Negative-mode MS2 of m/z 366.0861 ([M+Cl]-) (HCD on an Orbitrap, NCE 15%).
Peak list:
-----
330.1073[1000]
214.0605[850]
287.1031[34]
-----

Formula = C16H17N3O5
Class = Pyrimidine 2-deoxyribonucleosides
Smiles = OC1CC(n2ccc(NC(=O)c3ccccc3)nc2=O)OC1CO
Name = N4-Benzoyl-2'-deoxycytidine
